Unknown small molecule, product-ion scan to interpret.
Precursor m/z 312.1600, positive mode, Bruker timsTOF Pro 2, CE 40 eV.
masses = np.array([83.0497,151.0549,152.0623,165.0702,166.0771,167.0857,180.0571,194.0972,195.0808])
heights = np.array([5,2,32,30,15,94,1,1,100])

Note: [M+H]+ assumed; M = 312.1600 - 1.0073 = 311.1527 Da.
Filtering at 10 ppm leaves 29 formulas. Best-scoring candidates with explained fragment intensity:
C10H23FN5O3P +1.5 ppm, 81%
C19H21NO3 +1.9 ppm, 93%
C12H18FN7O2 +6.8 ppm, 92%
Equal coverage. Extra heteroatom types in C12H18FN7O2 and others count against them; C19H21NO3 stands (+1.9 ppm, RDBE 10).
How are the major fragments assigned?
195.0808 C14H11O+, loss of C5H11NO2
167.0857 C13H11+, loss of C6H11NO3
166.0771 C13H10+, loss of C6H12NO3
165.0702 C13H9+, loss of C6H13NO3
152.0623 C12H8+, loss of C7H14NO3
83.0497 C5H7O+, loss of C14H15NO2
Final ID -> Cc1ccccc1-c1ccccc1C(=O)NC1CCOCC1O | C19H21NO3
